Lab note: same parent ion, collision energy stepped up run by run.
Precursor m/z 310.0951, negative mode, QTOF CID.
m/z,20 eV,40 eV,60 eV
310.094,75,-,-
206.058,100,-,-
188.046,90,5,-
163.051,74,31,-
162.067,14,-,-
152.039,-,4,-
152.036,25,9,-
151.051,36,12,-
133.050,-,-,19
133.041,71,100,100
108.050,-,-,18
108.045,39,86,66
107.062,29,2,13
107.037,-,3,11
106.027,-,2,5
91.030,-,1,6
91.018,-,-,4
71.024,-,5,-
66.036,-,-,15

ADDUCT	[M-H]-
FORMULA	C15H13N5O3
SMILES	Cc1ccc(C(=O)NCc2nc(-c3cccnc3)no2)c(=O)[nH]1
